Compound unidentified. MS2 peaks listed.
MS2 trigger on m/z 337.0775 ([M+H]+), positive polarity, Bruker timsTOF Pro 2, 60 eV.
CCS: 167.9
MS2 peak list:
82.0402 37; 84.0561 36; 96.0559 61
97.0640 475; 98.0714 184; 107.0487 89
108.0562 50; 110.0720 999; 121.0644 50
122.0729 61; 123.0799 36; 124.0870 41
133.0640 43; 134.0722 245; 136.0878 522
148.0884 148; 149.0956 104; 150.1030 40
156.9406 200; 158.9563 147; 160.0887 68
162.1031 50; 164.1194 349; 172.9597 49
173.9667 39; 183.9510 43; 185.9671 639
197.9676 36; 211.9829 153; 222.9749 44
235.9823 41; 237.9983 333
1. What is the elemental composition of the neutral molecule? C13H17BrN6
2. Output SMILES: Cn1cnnc1CC1CCN(c2ncc(Br)cn2)CC1
